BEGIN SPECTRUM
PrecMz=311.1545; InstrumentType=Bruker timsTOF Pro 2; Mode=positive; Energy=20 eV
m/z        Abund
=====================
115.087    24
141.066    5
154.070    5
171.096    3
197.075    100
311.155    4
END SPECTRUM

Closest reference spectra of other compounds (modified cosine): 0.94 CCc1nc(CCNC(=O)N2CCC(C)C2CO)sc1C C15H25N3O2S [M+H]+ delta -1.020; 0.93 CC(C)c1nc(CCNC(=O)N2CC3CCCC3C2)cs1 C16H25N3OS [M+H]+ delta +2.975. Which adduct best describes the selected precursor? [M+H]+. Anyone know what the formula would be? C14H22N4O2S. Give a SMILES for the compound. CCc1nc(CCNC(=O)N2CC(NC(C)=O)C2)sc1C.
